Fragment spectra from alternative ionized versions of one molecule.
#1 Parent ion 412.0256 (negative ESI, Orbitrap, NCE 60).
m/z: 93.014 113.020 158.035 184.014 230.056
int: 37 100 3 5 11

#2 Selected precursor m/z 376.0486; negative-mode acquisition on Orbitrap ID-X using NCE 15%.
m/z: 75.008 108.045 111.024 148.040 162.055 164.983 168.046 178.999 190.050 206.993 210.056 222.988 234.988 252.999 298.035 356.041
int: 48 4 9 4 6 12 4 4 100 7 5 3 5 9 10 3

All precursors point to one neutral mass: 377.0562 from 412.0256 as [M+Cl]-; 377.0559 from 376.0486 as [M-H]-.
1. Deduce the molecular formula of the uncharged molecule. C18H16FNO3S2
2. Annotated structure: O=C(COc1ccccc1F)NCC(O)c1ccc(-c2cccs2)s1
